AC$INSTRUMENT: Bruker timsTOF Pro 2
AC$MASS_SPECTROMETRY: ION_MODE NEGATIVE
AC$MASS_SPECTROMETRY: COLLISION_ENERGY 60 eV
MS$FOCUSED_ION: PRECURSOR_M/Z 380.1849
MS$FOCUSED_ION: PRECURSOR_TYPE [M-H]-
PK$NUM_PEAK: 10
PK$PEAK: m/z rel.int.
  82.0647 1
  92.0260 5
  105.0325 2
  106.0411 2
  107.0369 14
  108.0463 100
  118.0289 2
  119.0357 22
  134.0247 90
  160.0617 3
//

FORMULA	C19H23N7O2
SMILES	CCOc1ccccc1NC(=O)CN1CCN(c2ccc3nncn3n2)CC1
NAME	N-(2-ethoxyphenyl)-2-(4-{[1,2,4]triazolo[4,3-b]pyridazin-6-yl}piperazin-1-yl)acetamide
